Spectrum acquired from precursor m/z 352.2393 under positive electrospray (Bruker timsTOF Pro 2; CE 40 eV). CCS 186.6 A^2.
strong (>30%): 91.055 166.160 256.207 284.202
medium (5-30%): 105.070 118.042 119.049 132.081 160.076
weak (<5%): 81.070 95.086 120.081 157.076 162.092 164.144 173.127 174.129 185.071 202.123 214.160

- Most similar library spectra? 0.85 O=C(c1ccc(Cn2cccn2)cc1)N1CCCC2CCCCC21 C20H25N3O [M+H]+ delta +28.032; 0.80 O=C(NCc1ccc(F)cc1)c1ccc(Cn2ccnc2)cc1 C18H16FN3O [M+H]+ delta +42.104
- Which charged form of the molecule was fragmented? [M+H]+
- Which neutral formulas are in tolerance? C22H29N3O (+2.7 ppm), C14H33N5O3S (+4.6 ppm), C19H33N3OS (-6.9 ppm), C15H34N3O4P (+9.5 ppm); 17 CHNOPSFCl formulas within 10 ppm
- Formula: C22H29N3O
- Which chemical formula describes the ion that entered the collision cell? C22H30N3O+
- Diagnostic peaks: 91.055 = benzyl/tropylium
- Which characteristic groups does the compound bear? amide, benzene ring, piperidine, pyrazole
- State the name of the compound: 5-methyl-2-{4-[(1H-pyrazol-1-yl)methyl]benzoyl}-2-azaspiro[5.5]undecane
- Assigned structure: CC1CCN(C(=O)c2ccc(Cn3cccn3)cc2)CC12CCCCC2
